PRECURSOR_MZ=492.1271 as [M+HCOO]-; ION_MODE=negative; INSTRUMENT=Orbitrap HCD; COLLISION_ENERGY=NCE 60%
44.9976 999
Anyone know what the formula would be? C21H25N3O4S2. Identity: 5-{[4-(2,3-DIHYDRO-1H-INDOLE-1-CARBONYL)PIPERIDIN-1-YL]SULFONYL}-N,N-DIMETHYLTHIOPHENE-3-CARBOXAMIDE. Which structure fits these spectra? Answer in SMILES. CN(C)C(=O)c1csc(S(=O)(=O)N2CCC(C(=O)N3CCc4ccccc43)CC2)c1.
